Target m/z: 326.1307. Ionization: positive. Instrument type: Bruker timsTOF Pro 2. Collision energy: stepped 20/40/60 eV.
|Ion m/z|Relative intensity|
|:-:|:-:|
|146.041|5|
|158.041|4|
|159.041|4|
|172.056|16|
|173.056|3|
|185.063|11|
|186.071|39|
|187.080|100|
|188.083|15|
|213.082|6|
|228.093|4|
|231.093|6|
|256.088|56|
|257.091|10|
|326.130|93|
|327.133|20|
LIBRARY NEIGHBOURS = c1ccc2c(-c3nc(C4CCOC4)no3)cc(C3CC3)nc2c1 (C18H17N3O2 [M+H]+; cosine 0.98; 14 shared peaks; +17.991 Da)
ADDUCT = [M+H]+
NEUTRAL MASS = 325.1227
FORMULA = C18H16FN3O2
PRECURSOR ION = C18H17FN3O2+
SMILES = Fc1ccc2nc(C3CC3)cc(-c3nc(C4CCOC4)no3)c2c1
